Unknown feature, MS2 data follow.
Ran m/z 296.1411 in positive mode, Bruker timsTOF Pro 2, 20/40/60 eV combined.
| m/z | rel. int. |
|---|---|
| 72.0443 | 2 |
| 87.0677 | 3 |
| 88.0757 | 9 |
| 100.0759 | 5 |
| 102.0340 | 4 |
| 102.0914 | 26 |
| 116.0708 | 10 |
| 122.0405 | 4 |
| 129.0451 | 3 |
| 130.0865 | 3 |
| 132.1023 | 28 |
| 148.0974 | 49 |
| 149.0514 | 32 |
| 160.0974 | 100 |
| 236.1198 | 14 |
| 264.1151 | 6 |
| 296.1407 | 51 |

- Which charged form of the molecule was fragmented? [M+H]+
- What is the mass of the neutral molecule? 295.1332
- Composition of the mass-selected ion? C14H19FN3O3+
- List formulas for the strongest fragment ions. 236.1198 C12H15FN3O+; 160.0974 C7H14NO3+; 149.0514 C8H6FN2+; 148.0974 C6H14NO3+; 132.1023 C6H14NO2+; 116.0708 C5H10NO2+; 102.0914 C5H12NO+; 88.0757 C4H10NO+
- Peak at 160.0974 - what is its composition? C7H14NO3+
- The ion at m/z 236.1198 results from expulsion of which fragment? C2H4O2
- From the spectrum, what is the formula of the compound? C14H18FN3O3
- Ring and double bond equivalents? 7
- Functional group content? ester, methoxy, tertiary amine, benzene ring, imidazole, aryl fluoride
- Annotated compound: methyl 2-{[(4-fluoro-1H-1,3-benzodiazol-2-yl)methyl](2-methoxyethyl)amino}acetate
- Give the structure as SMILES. c1cc(F)c2nc(CN(CCOC)CC(=O)OC)[nH]c2c1
